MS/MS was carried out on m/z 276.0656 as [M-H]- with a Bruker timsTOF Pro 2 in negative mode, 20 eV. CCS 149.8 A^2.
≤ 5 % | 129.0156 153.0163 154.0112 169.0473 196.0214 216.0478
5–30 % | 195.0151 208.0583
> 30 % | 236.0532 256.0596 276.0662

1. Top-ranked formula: C12H11F4NO2
2. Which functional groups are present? amide; phenol; benzene ring; aryl fluoride
3. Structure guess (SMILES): O=C(c1c(O)cc(F)cc1F)N(CC(F)F)C1CC1
